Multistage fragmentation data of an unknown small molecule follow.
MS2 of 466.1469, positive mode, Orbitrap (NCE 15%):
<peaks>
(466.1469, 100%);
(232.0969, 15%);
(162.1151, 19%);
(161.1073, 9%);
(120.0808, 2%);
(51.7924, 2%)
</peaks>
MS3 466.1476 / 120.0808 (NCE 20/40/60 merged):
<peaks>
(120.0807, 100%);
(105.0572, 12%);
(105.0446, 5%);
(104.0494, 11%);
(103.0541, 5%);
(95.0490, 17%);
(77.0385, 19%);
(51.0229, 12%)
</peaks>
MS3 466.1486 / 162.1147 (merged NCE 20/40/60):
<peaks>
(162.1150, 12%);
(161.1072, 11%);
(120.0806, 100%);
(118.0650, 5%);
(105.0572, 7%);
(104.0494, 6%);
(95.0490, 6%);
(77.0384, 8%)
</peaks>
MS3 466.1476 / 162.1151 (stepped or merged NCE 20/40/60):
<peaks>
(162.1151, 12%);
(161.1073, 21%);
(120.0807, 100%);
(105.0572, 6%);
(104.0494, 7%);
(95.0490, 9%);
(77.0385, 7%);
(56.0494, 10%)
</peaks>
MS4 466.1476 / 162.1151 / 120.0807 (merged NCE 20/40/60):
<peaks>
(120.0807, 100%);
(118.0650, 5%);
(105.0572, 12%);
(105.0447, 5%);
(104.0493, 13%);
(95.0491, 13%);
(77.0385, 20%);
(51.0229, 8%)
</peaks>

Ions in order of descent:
C21H28N3O5S2+, minus C13H18N2O5S2 gives C8H10N+
C21H28N3O5S2+, minus C11H14NO5S2 gives C10H14N2+, minus C2H4N gives C8H10N+
adduct: [M+H]+
formula: C21H27N3O5S2
smiles: COc1ccc(N2CCCCS2(=O)=O)cc1S(=O)(=O)N1CCN(c2ccccc2)CC1
